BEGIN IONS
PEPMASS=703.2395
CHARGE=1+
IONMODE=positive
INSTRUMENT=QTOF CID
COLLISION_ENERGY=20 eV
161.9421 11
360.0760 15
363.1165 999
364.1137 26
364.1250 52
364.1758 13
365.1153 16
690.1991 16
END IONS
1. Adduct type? [2M+Na]+
2. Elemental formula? C16H21FN2O3S
